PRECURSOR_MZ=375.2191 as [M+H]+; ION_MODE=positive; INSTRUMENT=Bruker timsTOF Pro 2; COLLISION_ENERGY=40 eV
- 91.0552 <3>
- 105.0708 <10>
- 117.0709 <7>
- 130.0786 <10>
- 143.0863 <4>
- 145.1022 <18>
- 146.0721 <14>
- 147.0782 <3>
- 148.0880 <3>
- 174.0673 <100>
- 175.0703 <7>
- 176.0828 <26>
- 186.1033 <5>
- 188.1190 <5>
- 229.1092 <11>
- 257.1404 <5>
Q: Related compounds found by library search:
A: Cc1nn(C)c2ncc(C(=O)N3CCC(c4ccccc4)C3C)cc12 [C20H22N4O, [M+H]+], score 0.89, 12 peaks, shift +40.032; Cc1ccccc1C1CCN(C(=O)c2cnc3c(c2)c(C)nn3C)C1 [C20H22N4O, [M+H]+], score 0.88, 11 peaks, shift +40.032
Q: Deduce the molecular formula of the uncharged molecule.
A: C23H26N4O
Q: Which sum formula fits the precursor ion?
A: C23H27N4O+
Q: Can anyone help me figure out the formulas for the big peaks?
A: 229.1092 C12H13N4O+; 176.0828 C9H10N3O+; 174.0673 C9H8N3O+; 146.0721 C8H8N3+; 145.1022 C11H13+
Q: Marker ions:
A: 91.0552 = benzyl/tropylium
Q: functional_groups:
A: amide, benzene ring, pyridine, pyrazole
Q: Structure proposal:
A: Cc1ccccc1C1CC(N(C(=O)c2cnc3c(c2)c(C)nn3C)C2CC2)C1
Q: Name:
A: N-cyclopropyl-1,3-dimethyl-N-[3-(2-methylphenyl)cyclobutyl]-1H-pyrazolo[3,4-b]pyridine-5-carboxamide
